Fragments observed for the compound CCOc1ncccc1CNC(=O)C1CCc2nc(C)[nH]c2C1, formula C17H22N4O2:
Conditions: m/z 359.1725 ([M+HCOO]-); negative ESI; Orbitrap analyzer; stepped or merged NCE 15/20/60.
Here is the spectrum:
44.9977:534 107.0608:440[C6H7N2-] 178.0977:210[C9H12N3O-] 285.1360:34 313.1671:999
